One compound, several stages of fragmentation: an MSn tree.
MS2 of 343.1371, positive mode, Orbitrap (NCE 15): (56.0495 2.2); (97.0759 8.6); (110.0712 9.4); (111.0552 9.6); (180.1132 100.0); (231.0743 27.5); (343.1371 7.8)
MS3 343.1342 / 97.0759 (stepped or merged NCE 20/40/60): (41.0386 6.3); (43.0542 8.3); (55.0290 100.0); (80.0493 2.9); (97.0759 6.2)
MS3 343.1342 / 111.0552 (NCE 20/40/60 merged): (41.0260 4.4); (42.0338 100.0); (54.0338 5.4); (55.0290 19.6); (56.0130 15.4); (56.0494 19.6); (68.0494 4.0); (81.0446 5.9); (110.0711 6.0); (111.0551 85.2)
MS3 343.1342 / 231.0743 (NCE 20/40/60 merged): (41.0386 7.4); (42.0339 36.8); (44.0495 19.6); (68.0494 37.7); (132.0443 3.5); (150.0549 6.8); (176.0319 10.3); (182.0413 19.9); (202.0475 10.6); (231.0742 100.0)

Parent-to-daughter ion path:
C15H18F3N4O2+, minus C10H9F3N2O2 gives C5H9N2+
C15H18F3N4O2+, minus C10H11F3N2O gives C5H7N2O+
C15H18F3N4O2+, minus C5H8N2O gives C10H10F3N2O+
1. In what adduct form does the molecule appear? [M+H]+
2. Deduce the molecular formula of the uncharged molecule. C15H17F3N4O2
3. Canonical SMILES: CC(C)c1noc(CN2CC(Oc3ccnc(C(F)(F)F)c3)C2)n1
